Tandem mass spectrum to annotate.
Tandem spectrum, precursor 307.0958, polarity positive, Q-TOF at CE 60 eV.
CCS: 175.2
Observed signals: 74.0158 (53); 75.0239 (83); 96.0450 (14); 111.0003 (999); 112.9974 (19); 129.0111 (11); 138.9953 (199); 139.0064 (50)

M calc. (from [M+H]+): 307.0958 - 1.0073 = 306.0885 Da
Elemental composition C14H15ClN4O2 (+0.6 ppm, RDBE 9), picked from 67 formulas within 10 ppm.
Can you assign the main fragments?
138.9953 C7H4ClO+, loss of C7H12N4O
111.0003 C6H4Cl+, loss of C8H12N4O2
75.0239 C6H3+, loss of C8H13ClN4O2
74.0158 C6H2+, loss of C8H14ClN4O2
Give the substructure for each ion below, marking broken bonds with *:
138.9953 *C(=O)c1cccc(Cl)c1
111.0003 *c1cccc(Cl)c1
75.0239 *c1cccc(*)c1
74.0158 *c1cccc(*)c1
Which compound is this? 3-chloro-N-{[5-(oxolan-2-yl)-4H-1,2,4-triazol-3-yl]methyl}benzamide, C14H15ClN4O2, SMILES O=C(NCc1nnc(C2CCCO2)[nH]1)c1cccc(Cl)c1.
